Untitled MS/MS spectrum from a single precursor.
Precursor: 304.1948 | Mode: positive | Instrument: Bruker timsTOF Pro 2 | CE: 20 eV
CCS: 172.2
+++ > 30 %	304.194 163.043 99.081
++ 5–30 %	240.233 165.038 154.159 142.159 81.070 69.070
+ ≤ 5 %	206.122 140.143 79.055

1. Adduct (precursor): [M+H]+
2. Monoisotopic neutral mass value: 303.1868
3. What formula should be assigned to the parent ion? C15H30NO3S+
4. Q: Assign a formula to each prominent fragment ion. 163.043 C6H11O3S+, 99.081 C6H11O+, 81.070 C6H9+
5. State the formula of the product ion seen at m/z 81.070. C6H9+
6. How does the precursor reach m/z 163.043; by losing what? C9H19N
7. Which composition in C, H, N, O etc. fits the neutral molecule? C15H29NO3S
8. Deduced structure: CCC(CC)C1CCN(S(=O)(=O)CC2CCOCC2)C1
